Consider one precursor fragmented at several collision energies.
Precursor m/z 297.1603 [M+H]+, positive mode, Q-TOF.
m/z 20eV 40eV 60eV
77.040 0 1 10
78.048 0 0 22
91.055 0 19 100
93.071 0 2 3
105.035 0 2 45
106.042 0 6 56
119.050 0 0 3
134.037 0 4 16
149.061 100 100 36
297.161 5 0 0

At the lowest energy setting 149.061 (C9H9O2+) is the base peak; at the highest, 91.055 (C7H7+) is.
Assign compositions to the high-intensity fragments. 149.061 C9H9O2+, 134.037 C8H6O2+, 106.042 C7H6O+, 105.035 C7H5O+, 91.055 C7H7+, 78.048 C6H6+, 77.040 C6H5+. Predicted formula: C18H20N2O2. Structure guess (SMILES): COc1ccc(C)cc1C(=O)N(Cc1ccccn1)C1CC1. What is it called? N-cyclopropyl-2-methoxy-5-methyl-N-[(pyridin-2-yl)methyl]benzamide.
